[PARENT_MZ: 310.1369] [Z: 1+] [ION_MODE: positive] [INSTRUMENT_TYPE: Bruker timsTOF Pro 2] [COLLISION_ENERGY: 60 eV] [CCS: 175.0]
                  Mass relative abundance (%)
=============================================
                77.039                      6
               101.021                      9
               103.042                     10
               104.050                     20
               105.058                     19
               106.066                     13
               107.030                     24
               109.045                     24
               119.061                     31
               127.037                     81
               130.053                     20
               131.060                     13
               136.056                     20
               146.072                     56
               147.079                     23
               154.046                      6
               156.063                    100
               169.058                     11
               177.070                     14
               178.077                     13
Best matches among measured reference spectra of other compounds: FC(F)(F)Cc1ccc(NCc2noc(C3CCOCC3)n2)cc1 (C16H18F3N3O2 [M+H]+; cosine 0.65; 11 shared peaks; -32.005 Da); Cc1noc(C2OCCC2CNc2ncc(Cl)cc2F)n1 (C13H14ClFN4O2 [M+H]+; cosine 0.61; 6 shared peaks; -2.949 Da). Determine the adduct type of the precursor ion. [M+H]+. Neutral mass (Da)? 309.1289. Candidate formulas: C7H19ClF3N7O (+1.5 ppm), C15H17F2N3O2 (+2.4 ppm), C9H19F4N3O4 (-5.0 ppm), C18H16FN3O (+6.1 ppm), C17H24ClNS (-7.0 ppm); 30 CHNOPSFCl formulas within 10 ppm. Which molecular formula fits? C15H17F2N3O2. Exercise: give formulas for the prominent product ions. 178.077 C9H9FN3+, 156.063 C8H8F2N+, 136.056 C8H7FN+, 131.060 C8H7N2+, 127.037 C7H5F2+, 109.045 C7H6F+, 107.030 C7H4F+, 105.058 C7H7N+. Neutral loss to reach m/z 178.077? C6H9FO2. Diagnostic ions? 77.039 = phenyl. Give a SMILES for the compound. FC(F)c1cccc(NCc2noc(C3CCOCC3)n2)c1.
